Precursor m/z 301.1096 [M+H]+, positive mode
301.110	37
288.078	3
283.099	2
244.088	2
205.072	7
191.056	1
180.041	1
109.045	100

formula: C15H13FN4O2
diagnostic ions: 109.045 = fluorobenzyl
rdbe: 11
smiles: CN(Cc1ccccc1F)C(=O)c1cccn2c(=O)[nH]nc12
instrument: Orbitrap ID-X
collision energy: 20% (normalized)
